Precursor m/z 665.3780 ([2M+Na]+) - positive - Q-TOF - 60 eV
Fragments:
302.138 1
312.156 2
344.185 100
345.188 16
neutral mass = 321.1940
formula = C18H27NO4
groups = amide; methoxy; benzene ring
smiles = COc1cc(C(=O)NCC(C)(OC)C2CC2)ccc1OC(C)C
